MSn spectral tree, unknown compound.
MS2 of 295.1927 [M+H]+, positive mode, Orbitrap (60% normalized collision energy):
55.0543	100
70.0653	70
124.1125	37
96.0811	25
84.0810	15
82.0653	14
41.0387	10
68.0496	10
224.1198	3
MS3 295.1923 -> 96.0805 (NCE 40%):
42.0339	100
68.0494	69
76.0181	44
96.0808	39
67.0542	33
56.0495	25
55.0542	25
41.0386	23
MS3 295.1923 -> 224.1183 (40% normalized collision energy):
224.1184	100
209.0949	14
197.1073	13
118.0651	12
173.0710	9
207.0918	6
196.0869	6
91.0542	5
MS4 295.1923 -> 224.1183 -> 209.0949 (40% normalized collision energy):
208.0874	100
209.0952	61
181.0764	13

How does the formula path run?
C18H23N4+ -(C12H13N3)-> C6H10N+
C18H23N4+ -(C4H9N)-> C14H14N3+ -(CH3)-> C13H11N3+
Formula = C18H22N4
Smiles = c1cccc(-c2cnc(NC3CCN(C4CC4)CC3)cn2)c1
